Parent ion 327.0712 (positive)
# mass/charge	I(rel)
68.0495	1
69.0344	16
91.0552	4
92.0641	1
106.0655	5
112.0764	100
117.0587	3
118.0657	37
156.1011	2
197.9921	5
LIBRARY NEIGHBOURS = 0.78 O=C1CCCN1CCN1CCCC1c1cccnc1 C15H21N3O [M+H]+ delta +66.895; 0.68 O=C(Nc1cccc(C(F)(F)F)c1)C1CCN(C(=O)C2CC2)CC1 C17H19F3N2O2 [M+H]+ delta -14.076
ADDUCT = [M+H]+
FORMULA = C14H19BrN2O2
GROUPS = amide; aniline nitrogen; benzene ring; aryl bromide
SMILES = c1ccc(Br)cc1NCCNC(=O)C1CCOC1C
INSTRUMENT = Bruker timsTOF Pro 2
COLLISION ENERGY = 60 eV
CCS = 169.0
